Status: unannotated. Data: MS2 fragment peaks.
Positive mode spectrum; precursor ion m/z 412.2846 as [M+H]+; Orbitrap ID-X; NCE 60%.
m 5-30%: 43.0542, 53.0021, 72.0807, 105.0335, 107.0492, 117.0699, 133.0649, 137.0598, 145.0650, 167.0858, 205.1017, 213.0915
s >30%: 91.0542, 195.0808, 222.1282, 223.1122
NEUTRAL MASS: 411.2773
PRECURSOR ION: C26H38NO3+
FRAGMENTS: 223.1122 C16H15O+; 213.0915 C14H13O2+; 195.0808 C14H11O+; 167.0858 C13H11+; 145.0650 C10H9O+; 133.0649 C9H9O+; 117.0699 C9H9+; 91.0542 C7H7+
DIAGNOSTIC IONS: 107.0492 = hydroxybenzyl; 91.0542 = benzyl/tropylium
FORMULA: C26H37NO3
RDBE: 9
CLASS: Benzene and substituted derivatives / Diphenylmethanes
GROUPS: ester, alcohol, tertiary amine, benzene ring
SMILES: CC(C)C(=O)Oc1ccc(CO)cc1C(CCN(C(C)C)C(C)C)c1ccccc1
NAME: Fesoterodine
